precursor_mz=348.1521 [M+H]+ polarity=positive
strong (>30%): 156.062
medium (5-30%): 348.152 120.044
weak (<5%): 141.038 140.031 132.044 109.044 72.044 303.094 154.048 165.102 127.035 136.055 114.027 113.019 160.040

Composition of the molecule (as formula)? C18H19F2N3O2. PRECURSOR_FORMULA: C18H20F2N3O2+. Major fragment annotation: 156.062 C8H8F2N+; 141.038 C7H5F2N+; 120.044 C7H6NO+. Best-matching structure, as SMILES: c1(N(C)CC(=O)Nc2ccc(C(=O)N(C)C)cc2)ccc(F)c(F)c1. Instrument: Bruker timsTOF Pro 2. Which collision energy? 20/40/60 eV combined. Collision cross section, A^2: 188.6.
